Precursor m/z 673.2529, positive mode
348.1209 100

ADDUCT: [2M+Na]+
FORMULA: C19H19NO4
FRAGMENTS: 348.1209 C19H19NNaO4+
INSTRUMENT: Bruker timsTOF Pro 2
COLLISION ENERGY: 20 eV
CCS: 262.1
